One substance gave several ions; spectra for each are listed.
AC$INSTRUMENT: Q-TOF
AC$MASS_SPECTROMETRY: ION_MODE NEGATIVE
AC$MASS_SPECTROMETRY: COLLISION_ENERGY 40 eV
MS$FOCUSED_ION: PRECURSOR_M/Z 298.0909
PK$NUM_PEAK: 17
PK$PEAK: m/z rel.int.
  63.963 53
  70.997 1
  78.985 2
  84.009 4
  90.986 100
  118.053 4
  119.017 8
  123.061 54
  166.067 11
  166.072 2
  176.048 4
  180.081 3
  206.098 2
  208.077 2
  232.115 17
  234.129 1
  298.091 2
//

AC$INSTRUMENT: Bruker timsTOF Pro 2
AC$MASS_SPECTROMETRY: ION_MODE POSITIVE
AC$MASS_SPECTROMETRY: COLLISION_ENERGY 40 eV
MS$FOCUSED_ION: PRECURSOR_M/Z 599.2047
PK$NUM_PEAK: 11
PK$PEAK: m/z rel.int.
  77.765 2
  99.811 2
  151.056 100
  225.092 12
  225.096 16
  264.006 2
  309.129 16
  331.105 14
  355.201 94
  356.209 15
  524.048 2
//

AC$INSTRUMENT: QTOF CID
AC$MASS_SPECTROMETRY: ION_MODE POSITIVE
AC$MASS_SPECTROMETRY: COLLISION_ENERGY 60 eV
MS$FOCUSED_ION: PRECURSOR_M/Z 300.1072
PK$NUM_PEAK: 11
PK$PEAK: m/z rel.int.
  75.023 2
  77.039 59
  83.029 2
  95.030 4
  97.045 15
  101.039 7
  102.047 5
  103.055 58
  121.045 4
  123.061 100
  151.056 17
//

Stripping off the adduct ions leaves 299.0982 from 298.0909 as [M-H]-, 299.0987 from 599.2047 as [2M+H]+, 299.0999 from 300.1072 as [M+H]+.
FORMULA	C14H18FNO3S
FRAGMENTS	from the [M+H]+ precursor, 151.056 C9H8FO+; 123.061 C8H8F+; 103.055 C8H7+; 102.047 C8H6+; 101.039 C8H5+
NAME	N-[(1,1-dioxo-1lambda6-thiolan-2-yl)methyl]-4-fluoro-2,6-dimethylbenzamide
SMILES	Cc1cc(F)cc(C)c1C(=O)NCC1CCCS1(=O)=O
